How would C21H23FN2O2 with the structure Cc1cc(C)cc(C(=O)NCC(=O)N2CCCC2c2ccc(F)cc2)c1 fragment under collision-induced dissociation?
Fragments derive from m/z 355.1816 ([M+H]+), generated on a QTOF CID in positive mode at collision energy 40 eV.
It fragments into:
m/z 133.065 [100]; 149.077 [46] = C10H10F+; 105.070 [24] = C8H9+; 166.103 [8] = C10H13FN+; 109.045 [6] = C7H6F+; 79.054 [3] = C6H7+
CCS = 186.2
